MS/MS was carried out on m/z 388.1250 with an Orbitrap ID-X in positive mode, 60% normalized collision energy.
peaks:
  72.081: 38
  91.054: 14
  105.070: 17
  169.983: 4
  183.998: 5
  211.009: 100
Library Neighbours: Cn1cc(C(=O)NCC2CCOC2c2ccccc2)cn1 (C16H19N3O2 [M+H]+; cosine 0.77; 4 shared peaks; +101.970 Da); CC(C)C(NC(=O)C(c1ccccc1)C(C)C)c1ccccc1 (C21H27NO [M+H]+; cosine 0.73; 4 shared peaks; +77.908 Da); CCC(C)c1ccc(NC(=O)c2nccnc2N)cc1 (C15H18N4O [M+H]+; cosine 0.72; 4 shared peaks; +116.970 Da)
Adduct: [M+H]+
Candidate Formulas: C17H17N5O6 (-0.4 ppm), C20H22ClN3OS (+1.3 ppm), C19H22N3O2PS (+1.8 ppm), C11H23Cl2N7O4 (-2.9 ppm), C17H20ClF2N3O3 (+4.1 ppm); 62 CHNOPSFCl formulas within 5 ppm
Formula: C20H22ClN3OS
Fragments: 211.009 C9H8ClN2S+; 169.983 C7H5ClNS+; 105.070 C8H9+; 91.054 C7H7+; 72.081 C4H10N+
Smiles: CN(C)CCN(C(=O)CCc1ccccc1)c1nc2c(Cl)cccc2s1
